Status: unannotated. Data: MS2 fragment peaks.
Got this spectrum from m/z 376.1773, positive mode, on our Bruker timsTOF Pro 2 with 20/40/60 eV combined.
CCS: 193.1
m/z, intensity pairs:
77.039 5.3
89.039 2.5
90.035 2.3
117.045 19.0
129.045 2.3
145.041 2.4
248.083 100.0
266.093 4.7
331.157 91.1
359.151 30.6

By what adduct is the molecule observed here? [M+H]+. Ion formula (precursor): C21H22N5O2+. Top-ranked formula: C21H21N5O2. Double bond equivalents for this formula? 14. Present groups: amide, benzene ring, piperidine. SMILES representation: NC(=O)C1CCCCN1C(=O)c1nc(-c2ccccc2)n(-c2ccccc2)n1. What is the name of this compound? 1-(1,5-diphenyl-1H-1,2,4-triazole-3-carbonyl)piperidine-2-carboxamide.
